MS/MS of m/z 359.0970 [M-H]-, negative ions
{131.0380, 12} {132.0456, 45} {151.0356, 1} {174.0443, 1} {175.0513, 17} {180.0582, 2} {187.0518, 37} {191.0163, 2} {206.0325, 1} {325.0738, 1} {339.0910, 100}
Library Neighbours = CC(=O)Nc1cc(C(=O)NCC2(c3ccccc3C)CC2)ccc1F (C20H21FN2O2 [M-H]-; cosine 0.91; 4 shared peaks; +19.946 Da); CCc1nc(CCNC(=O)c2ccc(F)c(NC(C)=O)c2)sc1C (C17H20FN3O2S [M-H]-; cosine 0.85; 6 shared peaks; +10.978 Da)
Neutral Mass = 360.1041
Formula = C19H18ClFN2O2
Groups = amide, benzene ring, aryl fluoride, aryl chloride
Smiles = CC(=O)Nc1cc(C(=O)NCC2(c3cccc(Cl)c3)CC2)ccc1F
Instrument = Bruker timsTOF Pro 2
Collision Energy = 40 eV
Ccs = 193.7
